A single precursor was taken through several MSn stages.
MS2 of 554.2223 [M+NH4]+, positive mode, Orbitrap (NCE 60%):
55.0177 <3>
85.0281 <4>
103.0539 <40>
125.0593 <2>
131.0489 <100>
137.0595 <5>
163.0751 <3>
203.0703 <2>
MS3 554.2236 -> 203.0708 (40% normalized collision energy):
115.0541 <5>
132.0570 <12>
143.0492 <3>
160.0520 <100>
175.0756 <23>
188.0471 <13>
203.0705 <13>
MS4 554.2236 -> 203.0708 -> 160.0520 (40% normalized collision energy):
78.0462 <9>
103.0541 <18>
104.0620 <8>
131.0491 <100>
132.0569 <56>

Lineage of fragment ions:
C26H36NO12+ -(C14H25NO9)-> C12H11O3+ -(C2H3O)-> C10H8O2+
Q: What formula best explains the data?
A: C26H32O12
Q: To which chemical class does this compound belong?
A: Lignan glycosides
Q: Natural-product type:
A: Shikimates and Phenylpropanoids / Lignans
Q: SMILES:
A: COc1cc(C2OCC3C(c4ccc(OC5OC(CO)C(O)C(O)C5O)c(OC)c4)OCC23O)ccc1O
Q: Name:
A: 8-Hydroxypinoresinol 4'-glucoside
Q: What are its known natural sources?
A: Valeriana prionophylla, Eucommia ulmoides
